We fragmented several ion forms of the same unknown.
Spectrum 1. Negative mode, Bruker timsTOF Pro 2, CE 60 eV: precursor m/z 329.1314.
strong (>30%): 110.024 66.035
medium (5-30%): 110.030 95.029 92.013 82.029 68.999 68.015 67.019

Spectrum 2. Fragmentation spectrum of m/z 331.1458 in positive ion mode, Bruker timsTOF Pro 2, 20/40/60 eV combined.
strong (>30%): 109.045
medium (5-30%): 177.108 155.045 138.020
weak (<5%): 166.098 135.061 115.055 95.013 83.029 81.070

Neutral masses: 330.1387 from 329.1314 as [M-H]-; 330.1385 from 331.1458 as [M+H]+.
Best-fit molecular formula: C18H19FN2O3. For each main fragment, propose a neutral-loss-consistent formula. from the [M-H]- precursor, 110.024 C5H4NO2-; 92.013 C5H2NO-; 82.029 C4H4NO-; 67.019 C4H3O-; 66.035 C4H4N-. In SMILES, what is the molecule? NC(=O)c1ccc(C(=O)NC(c2ccc(F)cc2)C2CCCC2)o1.
